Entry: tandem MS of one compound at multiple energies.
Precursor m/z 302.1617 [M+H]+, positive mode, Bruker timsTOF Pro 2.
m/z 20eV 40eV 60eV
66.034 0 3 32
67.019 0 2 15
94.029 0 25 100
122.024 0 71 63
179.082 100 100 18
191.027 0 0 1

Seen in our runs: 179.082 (C9H11N2O2+) tops the low-energy scan, 94.029 (C5H4NO+) tops the high-energy scan.
1. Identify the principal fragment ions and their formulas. 179.082 C9H11N2O2+; 122.024 C6H4NO2+; 94.029 C5H4NO+; 67.019 C4H3O+; 66.034 C4H4N+
2. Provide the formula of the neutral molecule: C15H19N5O2
3. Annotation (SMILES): CN(CCn1cnnc1)C(=O)c1ccnc(OC2CCC2)c1
